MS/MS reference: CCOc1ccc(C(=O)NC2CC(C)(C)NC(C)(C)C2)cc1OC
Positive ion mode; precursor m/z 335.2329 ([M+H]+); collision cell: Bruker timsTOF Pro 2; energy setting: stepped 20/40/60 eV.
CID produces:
strong (>30%): 151.0394 [C8H7O3+] 179.0708 [C10H11O3+] 335.2337 [C19H31N2O3+]
medium (5-30%): 123.0443 [C7H7O2+] 123.1172 [C9H15+] 262.1441 [C15H20NO3+] 318.2066 [C19H28NO3+]
Ion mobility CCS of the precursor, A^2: 189.7
